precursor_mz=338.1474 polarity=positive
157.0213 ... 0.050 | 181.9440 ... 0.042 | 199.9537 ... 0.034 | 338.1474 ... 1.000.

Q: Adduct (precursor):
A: [M+Na]+
Q: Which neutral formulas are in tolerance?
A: C17H21N3O3 (-0.4 ppm), C9H25N5O5S (+1.7 ppm), C10H21N9OS (-2.5 ppm); 16 CHNOPSFCl formulas within 5 ppm
Q: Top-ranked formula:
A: C17H21N3O3
Q: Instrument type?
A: Orbitrap ID-X
Q: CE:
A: NCE 20%
